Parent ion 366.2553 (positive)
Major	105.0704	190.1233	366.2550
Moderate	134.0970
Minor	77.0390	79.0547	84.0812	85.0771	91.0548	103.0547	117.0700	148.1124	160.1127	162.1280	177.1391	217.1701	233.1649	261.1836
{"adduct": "[M+H]+", "formula": "C23H31N3O", "diagnostic_ions": "77.0390 = phenyl", "smiles": "Cc1ccccc1CC(=O)NCCCN1CCN(C)CC1c1ccccc1", "instrument": "Bruker timsTOF Pro 2", "collision_energy": "20/40/60 eV combined", "ccs": "190.8"}
